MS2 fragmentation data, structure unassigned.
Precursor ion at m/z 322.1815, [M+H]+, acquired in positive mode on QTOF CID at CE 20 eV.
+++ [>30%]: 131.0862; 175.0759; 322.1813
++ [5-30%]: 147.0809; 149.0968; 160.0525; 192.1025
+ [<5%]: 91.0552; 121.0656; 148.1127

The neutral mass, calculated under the [M+H]+ assumption, is 322.1815 - 1.0073 = 321.1742 Da.
10 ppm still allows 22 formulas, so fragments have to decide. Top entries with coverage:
C18H24FNO3 +0.6 ppm, 99%
C8H22F3N7O3 +1.9 ppm, 61%
C21H23NO2 +4.2 ppm, 99%
C18H27NO2S -6.3 ppm, 99%
C14H20FN7O +9.0 ppm, 36%
Equal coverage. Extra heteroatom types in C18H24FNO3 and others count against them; C21H23NO2 stands (+4.2 ppm, RDBE 11).
Working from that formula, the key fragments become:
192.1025 C11H14NO2+, loss of C10H10
175.0759 C11H11O2+, loss of C10H13N
160.0525 C10H8O2+, loss of C11H16N
149.0968 C10H13O+, loss of C11H11NO
148.1127 C10H14N+, loss of C11H10O2
147.0809 C10H11O+, loss of C11H13NO
131.0862 C10H11+, loss of C11H13NO2
121.0656 C8H9O+, loss of C13H15NO
Substructures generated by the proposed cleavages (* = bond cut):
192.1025 *NC(=O)C1CC1c1ccccc1OC
175.0759 *C(=O)C1CC1c1ccccc1OC
160.0525 *Oc1ccccc1C1CC1C(*)=O
149.0968 *C1CC1c1ccccc1OC
Annotation: COc1ccccc1C1CC1C(=O)NCC1CCc2ccccc21, C21H23NO2
